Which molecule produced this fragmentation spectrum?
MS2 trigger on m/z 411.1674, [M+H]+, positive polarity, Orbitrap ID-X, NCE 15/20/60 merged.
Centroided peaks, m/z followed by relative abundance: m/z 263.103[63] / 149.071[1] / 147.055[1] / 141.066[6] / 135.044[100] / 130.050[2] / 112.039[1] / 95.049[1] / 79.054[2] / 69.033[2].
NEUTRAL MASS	410.1590
PRECURSOR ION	C21H23N4O5+
FRAGMENTS	263.103 C13H15N2O4+; 141.066 C6H9N2O2+; 135.044 C8H7O2+
DIAGNOSTIC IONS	135.044 = methylenedioxybenzyl or methoxybenzoyl
FORMULA	C21H22N4O5
RDBE	13
CLASS	Organic acids and derivatives > Carboxylic acids and derivatives > Amino acids, peptides, and analogues
GROUPS	amide, lactam, urea, benzene ring
NAME	N-{4-[(1,3-benzodioxol-5-ylmethyl)amino]-4-oxobutyl}-3-hydroxyquinoxaline-1(2H)-carboxamide
SMILES	O=C(CCCNC(=O)N1CC(=O)Nc2ccccc21)NCc1ccc2c(c1)OCO2
